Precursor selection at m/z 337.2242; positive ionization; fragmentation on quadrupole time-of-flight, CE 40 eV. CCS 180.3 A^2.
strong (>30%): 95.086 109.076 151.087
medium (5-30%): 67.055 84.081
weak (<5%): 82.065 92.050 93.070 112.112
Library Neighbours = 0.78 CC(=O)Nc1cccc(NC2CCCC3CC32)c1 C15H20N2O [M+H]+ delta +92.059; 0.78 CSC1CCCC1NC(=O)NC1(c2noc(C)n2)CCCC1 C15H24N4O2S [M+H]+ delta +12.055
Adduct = [M+H]+
Neutral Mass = 336.2161
Formula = C17H28N4O3
Rdbe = 6
Groups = methoxy, urea
Smiles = COCCC1(CNC(=O)NC2(c3noc(C)n3)CCCC2)CCC1
